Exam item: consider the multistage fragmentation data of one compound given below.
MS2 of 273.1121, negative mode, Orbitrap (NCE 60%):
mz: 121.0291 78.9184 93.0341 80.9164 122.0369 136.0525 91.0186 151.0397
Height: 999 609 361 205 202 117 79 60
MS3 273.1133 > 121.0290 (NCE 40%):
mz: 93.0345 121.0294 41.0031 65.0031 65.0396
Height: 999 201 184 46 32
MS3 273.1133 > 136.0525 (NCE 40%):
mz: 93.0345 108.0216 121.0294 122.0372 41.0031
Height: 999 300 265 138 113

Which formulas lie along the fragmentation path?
C16H17O4- -(C9H12O2)-> C7H5O2-
C16H17O4- -(C8H9O2)-> C8H8O2-
ADDUCT: [M-H]-
FORMULA: C16H18O4
CLASS: Stilbenes
SMILES: COc1cc(O)cc(CCc2ccc(OC)c(O)c2)c1
NAME: Gigantol
